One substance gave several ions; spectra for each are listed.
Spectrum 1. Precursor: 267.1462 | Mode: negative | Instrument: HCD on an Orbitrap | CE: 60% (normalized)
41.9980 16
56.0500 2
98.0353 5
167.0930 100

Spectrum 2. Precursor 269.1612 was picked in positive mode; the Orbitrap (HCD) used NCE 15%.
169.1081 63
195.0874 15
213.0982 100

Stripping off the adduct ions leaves 268.1535 from 267.1462 as [M-H]-; 268.1539 from 269.1612 as [M+H]+.
FORMULA: C12H20N4O3
FRAGMENTS: from the [M+H]+ precursor, 213.0982 C8H13N4O3+, 195.0874 C8H11N4O2+, 169.1081 C7H13N4O+
SMILES: CC(C)(C)OC(=O)N1CCCC(c2n[nH]c(=O)[nH]2)C1
